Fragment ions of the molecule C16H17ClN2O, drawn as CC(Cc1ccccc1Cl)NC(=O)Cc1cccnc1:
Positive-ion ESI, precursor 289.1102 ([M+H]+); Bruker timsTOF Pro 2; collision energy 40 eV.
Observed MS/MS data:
92.050 11 C6H6N+
93.057 100 C6H7N+
120.045 71 C7H6NO+
125.016 15 C7H6Cl+
137.071 16 C7H9N2O+
168.058 2 C9H11ClN+
289.110 7 C16H18ClN2O+
Collision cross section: 166.2
